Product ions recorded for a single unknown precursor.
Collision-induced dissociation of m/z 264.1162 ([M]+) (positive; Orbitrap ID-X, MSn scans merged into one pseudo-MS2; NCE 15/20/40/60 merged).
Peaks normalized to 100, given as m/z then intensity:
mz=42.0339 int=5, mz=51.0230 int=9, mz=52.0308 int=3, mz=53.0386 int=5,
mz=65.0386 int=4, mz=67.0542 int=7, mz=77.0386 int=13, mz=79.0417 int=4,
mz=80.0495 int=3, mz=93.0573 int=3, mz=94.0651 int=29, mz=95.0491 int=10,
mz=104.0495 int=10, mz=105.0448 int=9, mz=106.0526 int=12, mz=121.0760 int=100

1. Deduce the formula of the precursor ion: C13H18N3OS+
2. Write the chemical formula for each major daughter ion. 121.0760 C7H9N2+; 106.0526 C6H6N2+; 105.0448 C6H5N2+; 104.0495 C7H6N+; 94.0651 C6H8N+; 77.0386 C6H5+
3. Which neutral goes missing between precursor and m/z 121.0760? C6H9NOS
4. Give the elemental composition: C13H18N3OS+
5. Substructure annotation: alcohol, pyridine, thiazole
6. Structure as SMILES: Cc1ccc(C[n+]2csc(CCO)c2C)c(N)n1
